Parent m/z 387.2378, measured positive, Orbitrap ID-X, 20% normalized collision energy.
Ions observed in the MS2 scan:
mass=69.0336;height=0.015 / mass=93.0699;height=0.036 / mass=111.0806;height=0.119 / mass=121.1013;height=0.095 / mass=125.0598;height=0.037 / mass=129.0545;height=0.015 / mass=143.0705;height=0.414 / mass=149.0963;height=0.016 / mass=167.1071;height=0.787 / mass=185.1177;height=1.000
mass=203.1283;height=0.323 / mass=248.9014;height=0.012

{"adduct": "[M+H]+", "neutral_mass": "386.2305", "formula": "C20H34O7", "precursor_ion": "C20H35O7+", "smiles": "O=C(O)C(C)C1CCC(CC(C)OC(=O)C(C)C2CCC(CC(C)O)O2)O1"}
